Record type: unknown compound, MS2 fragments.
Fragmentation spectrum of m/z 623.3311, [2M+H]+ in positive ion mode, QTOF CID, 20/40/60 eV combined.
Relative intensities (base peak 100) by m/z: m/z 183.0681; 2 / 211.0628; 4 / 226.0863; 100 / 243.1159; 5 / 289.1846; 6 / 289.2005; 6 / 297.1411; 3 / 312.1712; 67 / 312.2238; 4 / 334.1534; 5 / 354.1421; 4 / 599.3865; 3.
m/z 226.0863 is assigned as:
C14H12NO2+
Assigned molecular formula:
C18H21N3O2
Rings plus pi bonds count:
10
Assigned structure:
COc1cccc(Nc2ccccc2C(=O)N2CCC(N)C2)c1
